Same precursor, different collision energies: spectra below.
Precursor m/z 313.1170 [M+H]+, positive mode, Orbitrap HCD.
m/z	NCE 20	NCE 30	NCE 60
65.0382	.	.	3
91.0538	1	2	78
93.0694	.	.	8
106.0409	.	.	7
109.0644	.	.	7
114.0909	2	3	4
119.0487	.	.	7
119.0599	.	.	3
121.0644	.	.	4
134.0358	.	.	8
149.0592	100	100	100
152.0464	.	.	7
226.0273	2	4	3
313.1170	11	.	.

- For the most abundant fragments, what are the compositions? 149.0592 C9H9O2+; 91.0538 C7H7+
- Give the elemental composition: C17H16N2O4
- Resolved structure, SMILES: COc1c(C)cccc1C(=O)Nc1ccc2c(c1)NC(=O)CO2
